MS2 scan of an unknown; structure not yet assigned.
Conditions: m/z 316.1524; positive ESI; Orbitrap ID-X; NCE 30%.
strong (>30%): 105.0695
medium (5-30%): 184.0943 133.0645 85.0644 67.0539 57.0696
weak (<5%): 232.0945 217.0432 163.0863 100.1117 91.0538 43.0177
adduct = [M+H]+
neutral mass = 315.1446
fragments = 184.0943 C7H13F3NO+, 105.0695 C8H9+, 85.0644 C5H9O+
formula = C16H20F3NO2
groups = amide; benzene ring; trifluoromethyl
smiles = c1cccc(CCC(=O)N(CC(F)(F)F)C2CCOCC2)c1
